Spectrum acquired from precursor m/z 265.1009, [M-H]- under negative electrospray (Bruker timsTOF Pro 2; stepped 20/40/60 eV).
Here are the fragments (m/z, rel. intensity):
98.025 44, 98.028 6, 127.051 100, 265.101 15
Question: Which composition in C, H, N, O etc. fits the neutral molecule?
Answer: C13H18N2O2S
Question: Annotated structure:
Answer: Cc1cc(C(C)NC(=O)C2CNC(=O)C2)c(C)s1
